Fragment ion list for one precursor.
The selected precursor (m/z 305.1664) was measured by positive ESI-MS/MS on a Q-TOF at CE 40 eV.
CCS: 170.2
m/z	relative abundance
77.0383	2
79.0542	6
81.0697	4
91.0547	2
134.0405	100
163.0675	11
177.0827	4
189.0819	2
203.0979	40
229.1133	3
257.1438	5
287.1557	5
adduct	[M+H]+
formula	C17H21FN2O2
smiles	N#Cc1ccc(F)c(CN2CCCC2C2COCCC2O)c1
